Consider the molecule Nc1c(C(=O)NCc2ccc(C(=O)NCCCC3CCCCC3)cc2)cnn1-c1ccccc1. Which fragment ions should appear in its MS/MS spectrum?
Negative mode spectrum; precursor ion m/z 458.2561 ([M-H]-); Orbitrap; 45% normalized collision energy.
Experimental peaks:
strong (>30%): 65.0140 117.0454 158.0718
medium (5-30%): 244.1693 299.1750 365.1966 458.2549
